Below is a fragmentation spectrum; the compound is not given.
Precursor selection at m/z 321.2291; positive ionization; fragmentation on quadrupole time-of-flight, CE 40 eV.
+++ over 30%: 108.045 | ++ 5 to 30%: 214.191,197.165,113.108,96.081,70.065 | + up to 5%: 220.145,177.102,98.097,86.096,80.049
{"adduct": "[M+H]+", "formula": "C17H28N4O2", "smiles": "CCN(CC)C(=O)CN1CCC(NC(=O)c2c[nH]cc2C)CC1"}
